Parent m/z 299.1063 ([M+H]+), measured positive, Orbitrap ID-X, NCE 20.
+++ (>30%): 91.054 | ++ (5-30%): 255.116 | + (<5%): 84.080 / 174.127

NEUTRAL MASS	298.0987
CANDIDATE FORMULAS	C13H18N2O4S (+1.0 ppm), C21H14O2 (-1.2 ppm), C8H13F3N6O3 (-3.7 ppm), C16H17F3S (-4.3 ppm); 22 CHNOPSFCl formulas within 5 ppm
FORMULA	C13H18N2O4S
FRAGMENTS	255.116 C12H19N2O2S+, 91.054 C7H7+
NEUTRAL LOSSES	CO2 (carbon dioxide) to 255.116
DIAGNOSTIC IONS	91.054 = benzyl/tropylium; 84.080 = tetrahydropyridinium (piperidine type)
NAME	benzyl 3-sulfamoylpiperidine-1-carboxylate
SMILES	O=S(N)(=O)C1CCCN(C(=O)OCc2ccccc2)C1
